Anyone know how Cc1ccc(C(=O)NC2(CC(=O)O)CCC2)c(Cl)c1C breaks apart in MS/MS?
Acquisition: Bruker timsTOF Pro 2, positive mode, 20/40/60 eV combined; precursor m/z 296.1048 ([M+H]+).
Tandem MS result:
77.040 Th / 5.2 <C6H5+>
103.055 Th / 11.8 <C8H7+>
139.032 Th / 15.5 <C8H8Cl+>
167.027 Th / 100.0 <C9H8ClO+>
184.053 Th / 2.9 <C9H11ClNO+>
236.084 Th / 2.4 <C13H15ClNO+>
278.095 Th / 4.9 <C15H17ClNO2+>
296.105 Th / 2.1 <C15H19ClNO3+>
